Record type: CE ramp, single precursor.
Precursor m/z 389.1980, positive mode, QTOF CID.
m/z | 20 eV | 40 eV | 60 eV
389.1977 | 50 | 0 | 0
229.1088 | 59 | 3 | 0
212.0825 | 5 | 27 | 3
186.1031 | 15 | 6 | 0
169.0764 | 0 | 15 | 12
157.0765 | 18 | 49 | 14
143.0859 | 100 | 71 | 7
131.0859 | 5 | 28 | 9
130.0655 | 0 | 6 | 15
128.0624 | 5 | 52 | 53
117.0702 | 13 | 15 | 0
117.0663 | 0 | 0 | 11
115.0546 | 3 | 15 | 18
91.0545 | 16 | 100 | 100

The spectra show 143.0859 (C11H11+) as the strongest signal at low energy, with 91.0545 (C7H7+) taking its place at high energy.
- Fragmented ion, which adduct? [M+H]+
- MS2 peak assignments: 229.1088 C12H13N4O+; 212.0825 C12H10N3O+; 186.1031 C11H12N3+; 169.0764 C11H9N2+; 157.0765 C10H9N2+; 143.0859 C11H11+; 131.0859 C10H11+; 130.0655 C9H8N+
- Determine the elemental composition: C23H24N4O2
- Title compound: N-[(oxolan-3-yl)(phenyl)methyl]-1-phenyl-1H,4H,5H,6H-pyrrolo[3,4-c]pyrazole-5-carboxamide
- SMILES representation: O=C(NC(c1ccccc1)C1CCOC1)N1Cc2cnn(-c3ccccc3)c2C1
